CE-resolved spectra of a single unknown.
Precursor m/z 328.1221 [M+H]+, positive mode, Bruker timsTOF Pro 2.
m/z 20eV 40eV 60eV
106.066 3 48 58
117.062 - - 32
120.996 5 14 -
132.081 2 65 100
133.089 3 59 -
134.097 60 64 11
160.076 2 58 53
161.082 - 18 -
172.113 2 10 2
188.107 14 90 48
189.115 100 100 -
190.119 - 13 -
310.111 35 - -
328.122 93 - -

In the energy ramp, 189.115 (C12H15NO+) starts as the base peak and 132.081 (C9H10N+) ends as it.
{"fragments": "310.111 C15H20NO4S+; 189.115 C12H15NO+; 188.107 C12H14NO+; 160.076 C10H10NO+; 134.097 C9H12N+; 133.089 C9H11N+; 132.081 C9H10N+; 120.996 C3H5O3S+", "formula": "C15H21NO5S", "smiles": "CC(C(=O)N1CCCc2ccccc21)S(=O)(=O)CC(O)CO"}
